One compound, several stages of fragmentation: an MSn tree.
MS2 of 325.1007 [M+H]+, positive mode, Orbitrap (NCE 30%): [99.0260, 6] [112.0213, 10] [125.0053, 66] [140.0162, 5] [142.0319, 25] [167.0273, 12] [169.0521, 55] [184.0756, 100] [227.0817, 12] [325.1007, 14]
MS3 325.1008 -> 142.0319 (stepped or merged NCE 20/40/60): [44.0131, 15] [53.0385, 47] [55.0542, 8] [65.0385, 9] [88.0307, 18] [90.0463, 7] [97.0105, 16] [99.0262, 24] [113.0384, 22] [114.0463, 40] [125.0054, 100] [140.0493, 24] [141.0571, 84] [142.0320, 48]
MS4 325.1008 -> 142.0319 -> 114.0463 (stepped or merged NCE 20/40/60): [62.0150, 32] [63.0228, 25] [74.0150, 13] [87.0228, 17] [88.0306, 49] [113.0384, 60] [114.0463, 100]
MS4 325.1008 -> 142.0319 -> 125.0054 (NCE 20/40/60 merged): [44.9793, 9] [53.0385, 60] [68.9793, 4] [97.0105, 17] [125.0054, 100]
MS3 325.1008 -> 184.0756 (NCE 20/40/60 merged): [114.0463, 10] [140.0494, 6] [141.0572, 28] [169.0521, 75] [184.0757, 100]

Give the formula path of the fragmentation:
C18H17N2O2S+ -(C12H9NO)-> C6H8NOS+ -(H3N)-> C6H5OS+
C18H17N2O2S+ -(C6H7NOS)-> C12H10NO+
- Which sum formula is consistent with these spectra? C18H16N2O2S
- Inferred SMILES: COc1ccc(C=NNC(=O)c2sccc2C)c2ccccc12
- Molecule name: N'-[(4-methoxy-1-naphthyl)methylene]-3-methyl-2-thiophenecarbohydrazide
